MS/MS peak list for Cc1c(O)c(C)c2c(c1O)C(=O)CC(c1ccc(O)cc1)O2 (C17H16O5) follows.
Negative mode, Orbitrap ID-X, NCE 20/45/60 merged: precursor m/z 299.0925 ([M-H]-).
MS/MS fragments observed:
(79.018,20.8)
(93.034,4.8) (C6H5O-)
(111.044,6.5) (C6H7O2-)
(119.050,43.5) (C8H7O-)
(135.044,23.8) (C8H7O2-)
(179.034,31.6) (C9H7O4-)
(193.050,4.9) (C10H9O4-)
(299.093,100.0)
